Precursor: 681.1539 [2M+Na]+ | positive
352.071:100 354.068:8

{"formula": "C14H14F3N3OS", "precursor_ion": "C28H28F6N6NaO2S2+", "rdbe": "8", "instrument": "Bruker timsTOF Pro 2", "collision_energy": "stepped 20/40/60 eV", "ccs": "237.5"}
